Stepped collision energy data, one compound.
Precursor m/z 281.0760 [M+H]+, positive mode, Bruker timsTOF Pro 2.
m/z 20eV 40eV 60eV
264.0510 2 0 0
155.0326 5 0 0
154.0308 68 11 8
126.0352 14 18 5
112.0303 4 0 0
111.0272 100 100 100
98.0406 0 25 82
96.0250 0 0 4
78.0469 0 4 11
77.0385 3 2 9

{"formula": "C13H13FN2O2S", "name": "2-(5-fluoro-2-oxo-1,2-dihydropyridin-1-yl)-N-[(3-methylthiophen-2-yl)methyl]acetamide", "smiles": "Cc1ccsc1CNC(=O)Cn1cc(F)ccc1=O"}
